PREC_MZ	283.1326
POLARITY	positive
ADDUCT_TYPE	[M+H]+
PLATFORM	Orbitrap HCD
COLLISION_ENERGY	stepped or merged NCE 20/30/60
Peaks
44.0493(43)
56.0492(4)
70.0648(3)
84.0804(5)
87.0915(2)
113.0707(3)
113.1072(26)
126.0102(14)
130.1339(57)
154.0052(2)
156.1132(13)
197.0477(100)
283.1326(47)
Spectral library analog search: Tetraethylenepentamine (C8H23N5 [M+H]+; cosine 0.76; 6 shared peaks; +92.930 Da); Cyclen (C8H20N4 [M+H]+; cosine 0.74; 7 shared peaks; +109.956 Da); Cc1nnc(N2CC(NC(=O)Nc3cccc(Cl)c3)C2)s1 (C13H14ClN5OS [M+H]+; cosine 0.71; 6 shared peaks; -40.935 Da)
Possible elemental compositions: C18H18O3 (-1.0 ppm), C10H22N2O5S (+1.3 ppm), C9H20FN4O3P (-1.4 ppm), C13H19ClN4O (+2.1 ppm), C12H19N4O2P (+2.7 ppm); 15 CHNOPSFCl formulas within 5 ppm
Give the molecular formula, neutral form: C13H19ClN4O
Which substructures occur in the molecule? secondary amine; tertiary amine; urea; benzene ring; piperazine; aryl chloride
Putative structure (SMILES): c1cc(Cl)ccc1NC(=O)NCCN1CCNCC1
